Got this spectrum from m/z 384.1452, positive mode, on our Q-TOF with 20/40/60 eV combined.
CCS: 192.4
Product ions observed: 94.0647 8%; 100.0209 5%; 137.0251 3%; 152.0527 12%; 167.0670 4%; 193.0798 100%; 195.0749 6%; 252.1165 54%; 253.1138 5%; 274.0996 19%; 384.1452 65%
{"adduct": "[M+Na]+", "formula": "C17H23N5O2S", "smiles": "C1N(C(C)c2nc(C3CC3)no2)CCC1(NC(C)=O)c1nc(C)cs1"}
